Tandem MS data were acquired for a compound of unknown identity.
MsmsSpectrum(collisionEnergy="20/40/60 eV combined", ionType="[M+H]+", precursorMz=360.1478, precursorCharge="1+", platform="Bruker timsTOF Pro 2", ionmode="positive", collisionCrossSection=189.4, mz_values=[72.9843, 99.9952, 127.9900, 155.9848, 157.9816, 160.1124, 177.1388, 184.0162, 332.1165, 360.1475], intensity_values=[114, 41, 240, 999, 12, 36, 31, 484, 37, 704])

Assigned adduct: [M+H]+. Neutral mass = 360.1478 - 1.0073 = 359.1405 Da.
For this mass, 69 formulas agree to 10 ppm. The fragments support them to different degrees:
C19H22ClN3O2 +1.3 ppm, 99%
C18H22N3O3P +1.8 ppm, 92%
C16H23ClFN3O3 -1.9 ppm, 98%
C17H27ClNO3P -3.3 ppm, 96%
C18H27Cl2NO2 -3.8 ppm, 96%
We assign C19H22ClN3O2, which fits the MS/MS peaks best (+1.3 ppm; RDBE = 10).
Key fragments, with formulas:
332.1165 C17H19ClN3O2+, loss of ethylene (C2H4)
184.0162 C8H7ClNO2+, loss of C11H16N2
177.1388 C11H17N2+, loss of C8H6ClNO2
160.1124 C11H14N+, loss of C8H9ClN2O2
155.9848 C6H3ClNO2+, loss of C13H20N2
127.9900 C5H3ClNO+, loss of C14H20N2O
99.9952 C4H3ClN+, loss of C15H20N2O2
Substructures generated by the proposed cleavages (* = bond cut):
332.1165 *Oc1ncc(C(=O)N2CCC(Cc3ccccn3)CC2)cc1Cl
184.0162 *C(=O)c1cnc(OCC)c(Cl)c1
177.1388 *N1CCC(Cc2ccccn2)CC1
160.1124 *CCC(CC*)Cc1ccccn1
What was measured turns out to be CCOc1ncc(C(=O)N2CCC(Cc3ccccn3)CC2)cc1Cl, i.e. C19H22ClN3O2.
